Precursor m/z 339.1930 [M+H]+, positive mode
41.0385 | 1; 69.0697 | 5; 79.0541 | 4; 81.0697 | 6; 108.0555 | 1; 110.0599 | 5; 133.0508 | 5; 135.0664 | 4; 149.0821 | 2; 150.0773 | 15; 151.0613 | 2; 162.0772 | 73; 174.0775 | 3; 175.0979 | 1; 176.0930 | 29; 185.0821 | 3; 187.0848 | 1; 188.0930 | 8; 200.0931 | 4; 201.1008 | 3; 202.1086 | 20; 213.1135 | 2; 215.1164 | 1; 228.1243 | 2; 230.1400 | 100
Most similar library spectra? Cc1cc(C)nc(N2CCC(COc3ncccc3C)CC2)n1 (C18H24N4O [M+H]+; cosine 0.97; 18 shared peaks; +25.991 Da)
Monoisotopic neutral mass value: 338.1855
Candidate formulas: C18H22N6O (+0.6 ppm), C16H27N4O2P (-4.3 ppm), C17H27ClN4O (-4.8 ppm); 20 CHNOPSFCl formulas within 5 ppm
Give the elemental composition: C18H22N6O
Annotate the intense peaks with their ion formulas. 230.1400 C12H16N5+, 202.1086 C10H12N5+, 176.0930 C8H10N5+, 162.0772 C7H8N5+, 150.0773 C6H8N5+
Calc. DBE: 11
Which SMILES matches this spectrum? Cc1cnccc1OCC1CCN(c2ncnc3c2ncn3C)CC1
Which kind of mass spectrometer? Orbitrap ID-X
Which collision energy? NCE 60%
